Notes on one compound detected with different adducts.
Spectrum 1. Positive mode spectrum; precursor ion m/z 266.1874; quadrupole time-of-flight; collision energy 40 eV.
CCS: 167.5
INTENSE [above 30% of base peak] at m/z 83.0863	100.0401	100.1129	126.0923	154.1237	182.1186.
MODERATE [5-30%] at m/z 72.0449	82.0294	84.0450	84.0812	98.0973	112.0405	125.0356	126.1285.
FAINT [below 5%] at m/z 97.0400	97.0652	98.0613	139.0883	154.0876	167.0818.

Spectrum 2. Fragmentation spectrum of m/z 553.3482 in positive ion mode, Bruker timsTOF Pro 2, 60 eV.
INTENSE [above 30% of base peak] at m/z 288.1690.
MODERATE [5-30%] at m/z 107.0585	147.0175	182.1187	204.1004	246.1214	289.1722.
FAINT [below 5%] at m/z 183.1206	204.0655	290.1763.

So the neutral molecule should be 265.1801 from 266.1874 as [M+H]+; 265.1795 from 553.3482 as [2M+Na]+.
1. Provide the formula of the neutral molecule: C14H23N3O2
2. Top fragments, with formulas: from the [M+H]+ precursor, 154.1237 C9H16NO+, 126.0923 C7H12NO+, 125.0356 C5H5N2O2+, 100.1129 C6H14N+, 83.0863 C6H11+
3. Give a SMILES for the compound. CC(C)c1noc(CCC(=O)N2CCC(C)(C)C2)n1
